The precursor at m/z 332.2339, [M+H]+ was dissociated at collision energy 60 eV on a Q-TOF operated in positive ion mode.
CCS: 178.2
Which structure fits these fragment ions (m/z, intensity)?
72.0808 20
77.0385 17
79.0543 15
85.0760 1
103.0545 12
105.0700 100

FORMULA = C19H29N3O2
GROUPS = amide; tertiary amine; benzene ring; piperazine
SMILES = CC(=O)NC(C(=O)N1CCN(Cc2ccccc2C)CC1)C(C)C
NAME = N-(3-methyl-1-{4-[(2-methylphenyl)methyl]piperazin-1-yl}-1-oxobutan-2-yl)acetamide
